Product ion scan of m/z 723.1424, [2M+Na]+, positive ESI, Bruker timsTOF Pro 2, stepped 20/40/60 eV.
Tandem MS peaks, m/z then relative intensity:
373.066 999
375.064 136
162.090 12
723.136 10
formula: C16H18N2O3S2
precursor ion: C32H36N4NaO6S4+
smiles: O=C(O)CCC1CCCCN1C(=O)c1cnc(-c2cccs2)s1
